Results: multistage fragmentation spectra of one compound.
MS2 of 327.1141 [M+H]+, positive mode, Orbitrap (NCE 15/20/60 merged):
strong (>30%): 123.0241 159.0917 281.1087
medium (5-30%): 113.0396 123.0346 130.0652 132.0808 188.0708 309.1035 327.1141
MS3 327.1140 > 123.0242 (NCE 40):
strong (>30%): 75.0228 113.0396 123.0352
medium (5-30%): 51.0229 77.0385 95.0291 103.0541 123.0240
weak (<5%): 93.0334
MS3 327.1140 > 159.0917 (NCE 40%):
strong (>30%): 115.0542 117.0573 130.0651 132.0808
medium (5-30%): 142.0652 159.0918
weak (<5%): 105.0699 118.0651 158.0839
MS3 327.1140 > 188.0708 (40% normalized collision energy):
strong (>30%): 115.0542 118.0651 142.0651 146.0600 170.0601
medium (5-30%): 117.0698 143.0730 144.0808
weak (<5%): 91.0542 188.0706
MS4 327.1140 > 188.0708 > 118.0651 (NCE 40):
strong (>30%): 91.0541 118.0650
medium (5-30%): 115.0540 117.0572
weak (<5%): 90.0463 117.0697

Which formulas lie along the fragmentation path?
C18H16FN2O3+ -(C11H12N2O2)-> C7H4FO+
C18H16FN2O3+ -(C8H5FO3)-> C10H11N2+
C18H16FN2O3+ -(C7H6FNO)-> C11H10NO2+ -(C3H2O2)-> C8H8N+
FORMULA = C18H15FN2O3
SMILES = O=C(NC(Cc1c[nH]c2ccccc12)C(=O)O)c1ccc(F)cc1
NAME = 2-[(4-fluorobenzoyl)amino]-3-(1H-indol-3-yl)propanoic acid
